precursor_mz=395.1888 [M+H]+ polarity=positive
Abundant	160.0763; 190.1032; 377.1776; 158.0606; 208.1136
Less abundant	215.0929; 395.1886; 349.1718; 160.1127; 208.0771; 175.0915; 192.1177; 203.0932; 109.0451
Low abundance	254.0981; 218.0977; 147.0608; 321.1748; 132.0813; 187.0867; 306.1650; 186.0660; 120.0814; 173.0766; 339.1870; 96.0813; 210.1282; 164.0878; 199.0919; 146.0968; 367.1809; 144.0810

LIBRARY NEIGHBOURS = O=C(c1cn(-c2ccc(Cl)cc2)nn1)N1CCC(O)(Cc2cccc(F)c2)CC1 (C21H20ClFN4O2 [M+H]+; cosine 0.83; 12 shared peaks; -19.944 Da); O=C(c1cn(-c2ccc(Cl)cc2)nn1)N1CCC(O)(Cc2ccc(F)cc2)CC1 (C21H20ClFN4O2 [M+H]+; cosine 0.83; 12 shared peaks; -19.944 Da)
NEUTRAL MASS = 394.1805
CANDIDATE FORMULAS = C10H26F3N8O3P (-0.6 ppm), C22H23FN4O2 (+2.6 ppm), C22H31FOS2 (+3.8 ppm); 97 CHNOPSFCl formulas within 10 ppm
FORMULA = C22H23FN4O2
FRAGMENTS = 377.1776 C22H22FN4O+, 215.0929 C11H11N4O+, 208.1136 C12H15FNO+, 208.0771 C11H11FNO2+, 190.1032 C12H13FN+, 175.0915 C12H12F+, 160.0763 C10H10NO+, 158.0606 C10H8NO+
NEUTRAL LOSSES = H2O (water) to 377.1776
DIAGNOSTIC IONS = 109.0451 = fluorobenzyl
SMILES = Cc1ccc(-n2cc(C(=O)N3CCC(O)(Cc4ccc(F)cc4)CC3)nn2)cc1
NAME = 4-[(4-fluorophenyl)methyl]-1-[1-(4-methylphenyl)-1H-1,2,3-triazole-4-carbonyl]piperidin-4-ol
INSTRUMENT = Bruker timsTOF Pro 2
COLLISION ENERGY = 20 eV
CCS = 202.0
